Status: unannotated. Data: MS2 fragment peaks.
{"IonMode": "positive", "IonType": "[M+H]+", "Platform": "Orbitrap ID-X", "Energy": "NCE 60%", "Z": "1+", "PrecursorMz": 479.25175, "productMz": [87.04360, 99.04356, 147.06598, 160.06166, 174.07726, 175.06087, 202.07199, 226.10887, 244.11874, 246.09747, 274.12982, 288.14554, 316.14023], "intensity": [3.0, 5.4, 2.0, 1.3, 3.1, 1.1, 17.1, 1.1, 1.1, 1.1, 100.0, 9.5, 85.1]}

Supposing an [M+H]+ ion, M works out to 479.25175 - 1.0073 = 478.2445 Da.
94 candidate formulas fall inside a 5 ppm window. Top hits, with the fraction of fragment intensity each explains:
C24H30N8O3 +0.8 ppm, 100%
C19H39ClF3N4O2P -1.4 ppm, 99%
C21H31FN8O4 -1.6 ppm, 100%
Result: C24H30N8O3 (+0.8 ppm, RDBE 14). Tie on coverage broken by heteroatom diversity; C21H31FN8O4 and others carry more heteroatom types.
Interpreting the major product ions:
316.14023 C15H18N5O3+, loss of C9H13N3
288.14554 C14H18N5O2+, loss of C10H13N3O
274.12982 C13H16N5O2+, loss of C11H15N3O
202.07199 C9H8N5O+, loss of C15H23N3O2
174.07726 C8H8N5+, loss of C16H23N3O3
99.04356 C5H7O2+, loss of C19H24N8O
Q: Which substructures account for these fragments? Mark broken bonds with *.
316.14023 *C(=O)CCc1nnc2ccc(N3CCC4(CC3)OCCO4)nn12
288.14554 *CCc1nnc2ccc(N3CCC4(CC3)OCCO4)nn12
274.12982 *Cc1nnc2ccc(N3CCC4(CC3)OCCO4)nn12
Hence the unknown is O=C(CCc1nnc2ccc(N3CCC4(CC3)OCCO4)nn12)N1CCN(c2ccccn2)CC1, corresponding to C24H30N8O3.
